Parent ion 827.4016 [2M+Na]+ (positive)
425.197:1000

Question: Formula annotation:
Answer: C21H27FN4O3
Question: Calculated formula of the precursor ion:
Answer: C42H54F2N8NaO6+
Question: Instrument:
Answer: Bruker timsTOF Pro 2
Question: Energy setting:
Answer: 20 eV
Question: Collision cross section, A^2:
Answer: 270.5
